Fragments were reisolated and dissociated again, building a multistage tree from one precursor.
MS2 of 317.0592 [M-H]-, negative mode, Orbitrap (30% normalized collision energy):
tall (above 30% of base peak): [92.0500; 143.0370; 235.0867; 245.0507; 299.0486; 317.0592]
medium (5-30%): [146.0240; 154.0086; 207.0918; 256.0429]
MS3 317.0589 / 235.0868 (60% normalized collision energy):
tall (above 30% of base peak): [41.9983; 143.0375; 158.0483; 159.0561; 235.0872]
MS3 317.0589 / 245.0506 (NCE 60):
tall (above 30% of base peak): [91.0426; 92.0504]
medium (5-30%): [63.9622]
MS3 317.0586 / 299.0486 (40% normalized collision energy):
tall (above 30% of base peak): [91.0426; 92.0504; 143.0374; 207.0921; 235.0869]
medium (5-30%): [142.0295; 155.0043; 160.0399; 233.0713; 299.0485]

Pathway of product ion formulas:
C15H13N2O4S-, minus H2O gives C15H11N2O3S-
1. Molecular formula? C15H14N2O4S
2. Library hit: Belinostat
3. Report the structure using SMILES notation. O=C(C=Cc1cccc(S(=O)(=O)Nc2ccccc2)c1)NO
